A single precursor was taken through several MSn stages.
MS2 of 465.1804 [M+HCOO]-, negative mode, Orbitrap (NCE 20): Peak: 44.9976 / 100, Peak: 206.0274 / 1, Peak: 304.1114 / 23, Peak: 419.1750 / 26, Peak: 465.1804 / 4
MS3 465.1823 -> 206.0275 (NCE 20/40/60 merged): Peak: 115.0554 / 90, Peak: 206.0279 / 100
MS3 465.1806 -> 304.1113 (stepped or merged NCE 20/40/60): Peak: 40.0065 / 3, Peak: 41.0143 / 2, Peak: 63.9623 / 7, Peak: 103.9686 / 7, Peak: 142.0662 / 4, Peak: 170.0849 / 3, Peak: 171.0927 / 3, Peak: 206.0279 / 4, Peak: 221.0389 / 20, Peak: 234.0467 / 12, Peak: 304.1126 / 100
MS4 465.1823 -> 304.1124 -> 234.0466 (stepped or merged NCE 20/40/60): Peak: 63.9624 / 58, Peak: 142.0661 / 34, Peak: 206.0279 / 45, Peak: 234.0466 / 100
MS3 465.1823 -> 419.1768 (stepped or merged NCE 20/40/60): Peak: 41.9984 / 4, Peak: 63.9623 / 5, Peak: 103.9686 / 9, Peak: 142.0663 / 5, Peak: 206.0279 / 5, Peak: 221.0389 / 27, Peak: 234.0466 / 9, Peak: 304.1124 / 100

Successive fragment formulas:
C21H29N4O6S- -(C11H21N3O4)-> C10H8NO2S-
C21H29N4O6S- -(C6H11NO4)-> C15H18N3O2S- -(C4H8N)-> C11H10N2O2S-
C21H29N4O6S- -(CH2O2)-> C20H27N4O4S-
Which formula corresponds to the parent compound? C20H28N4O4S
Structure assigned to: 1-(3-METHOXYPROPYL)-3-[1-(4-METHYL-1,1-DIOXIDO-5-PHENYL-3-ISOTHIAZOLYL)-4-PIPERIDINYL]UREA
Any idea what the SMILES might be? COCCCNC(=O)NC1CCN(C2=NS(=O)(=O)C(c3ccccc3)=C2C)CC1
